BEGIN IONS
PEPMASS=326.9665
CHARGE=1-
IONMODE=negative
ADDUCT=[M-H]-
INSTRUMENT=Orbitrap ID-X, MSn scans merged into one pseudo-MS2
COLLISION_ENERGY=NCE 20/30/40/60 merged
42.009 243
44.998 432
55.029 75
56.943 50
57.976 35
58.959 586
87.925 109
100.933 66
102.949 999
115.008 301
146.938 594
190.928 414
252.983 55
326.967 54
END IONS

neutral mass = 327.9742
precursor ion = C9H8BrN6OS-
fragments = 115.008 C2H3N4S-, 57.976 CNS-
formula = C9H9BrN6OS
rdbe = 8
groups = amide; thioether; pyridine; aryl bromide
smiles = Cn1nnnc1SCC(=O)Nc1ccc(Br)cn1
